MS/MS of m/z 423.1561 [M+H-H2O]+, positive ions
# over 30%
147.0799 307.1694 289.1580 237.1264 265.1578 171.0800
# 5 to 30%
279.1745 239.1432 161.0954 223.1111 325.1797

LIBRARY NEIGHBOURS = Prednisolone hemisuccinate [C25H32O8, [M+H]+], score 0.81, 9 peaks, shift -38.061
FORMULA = C21H29O8P
FRAGMENTS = 307.1694 C21H23O2+; 289.1580 C21H21O+; 279.1745 C20H23O+; 265.1578 C19H21O+; 239.1432 C17H19O+; 237.1264 C17H17O+; 171.0800 C12H11O+; 147.0799 C10H11O+
CLASS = Pregnane steroids
GROUPS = ketone; alcohol; phosphate; steroid-type tetracycle
NAME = Prednisolone phosphate
SMILES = CC12C=CC(=O)C=C1CCC1C2C(O)CC2(C)C1CCC2(O)C(=O)COP(=O)(O)O
INSTRUMENT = Orbitrap ID-X
COLLISION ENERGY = NCE 20%
